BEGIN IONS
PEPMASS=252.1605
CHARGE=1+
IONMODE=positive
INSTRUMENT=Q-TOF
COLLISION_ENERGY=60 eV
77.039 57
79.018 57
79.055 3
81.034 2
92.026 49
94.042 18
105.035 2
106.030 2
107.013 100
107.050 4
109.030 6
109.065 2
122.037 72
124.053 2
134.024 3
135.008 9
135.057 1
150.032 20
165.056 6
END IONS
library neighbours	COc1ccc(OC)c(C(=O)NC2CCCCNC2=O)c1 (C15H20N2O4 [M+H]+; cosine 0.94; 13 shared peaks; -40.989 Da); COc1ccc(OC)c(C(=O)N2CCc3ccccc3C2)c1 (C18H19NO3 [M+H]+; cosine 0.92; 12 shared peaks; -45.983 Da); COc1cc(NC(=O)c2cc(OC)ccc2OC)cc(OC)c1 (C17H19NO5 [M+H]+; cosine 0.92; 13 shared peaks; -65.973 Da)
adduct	[M+H]+
formula	C14H21NO3
smiles	COc1ccc(OC)c(C(=O)NC(C)C(C)C)c1
